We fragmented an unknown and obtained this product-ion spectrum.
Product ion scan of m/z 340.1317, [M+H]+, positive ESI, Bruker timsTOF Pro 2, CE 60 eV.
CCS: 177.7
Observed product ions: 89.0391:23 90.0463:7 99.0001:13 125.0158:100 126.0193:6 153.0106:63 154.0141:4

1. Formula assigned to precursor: C17H23ClNO4+
2. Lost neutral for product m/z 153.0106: C9H17NO3
3. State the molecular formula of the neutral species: C17H22ClNO4
4. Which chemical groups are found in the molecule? ester, amide, benzene ring, aryl chloride
5. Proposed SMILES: CCOC(=O)C(NC(=O)c1ccc(C)cc1Cl)C1CCOCC1
